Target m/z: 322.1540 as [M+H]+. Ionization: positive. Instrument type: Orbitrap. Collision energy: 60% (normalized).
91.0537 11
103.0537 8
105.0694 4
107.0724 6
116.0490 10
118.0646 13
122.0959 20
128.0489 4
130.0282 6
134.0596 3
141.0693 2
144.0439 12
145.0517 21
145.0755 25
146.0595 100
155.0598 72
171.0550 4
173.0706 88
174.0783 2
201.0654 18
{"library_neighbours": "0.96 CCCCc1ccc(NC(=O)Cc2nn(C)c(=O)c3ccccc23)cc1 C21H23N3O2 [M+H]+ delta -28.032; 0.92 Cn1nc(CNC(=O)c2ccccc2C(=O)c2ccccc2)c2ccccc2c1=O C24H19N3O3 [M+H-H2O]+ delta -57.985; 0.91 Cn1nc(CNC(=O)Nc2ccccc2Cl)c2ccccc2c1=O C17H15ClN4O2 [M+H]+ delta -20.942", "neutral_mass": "321.1477", "formula": "C19H19N3O2", "precursor_ion": "C19H20N3O2+", "fragments": "173.0706 C10H9N2O+; 155.0598 C10H7N2+; 146.0595 C9H8NO+; 145.0755 C9H9N2+; 145.0517 C9H7NO+", "smiles": "Cc1ccc(NC(=O)Cc2nn(C)c(=O)c3ccccc23)c(C)c1"}
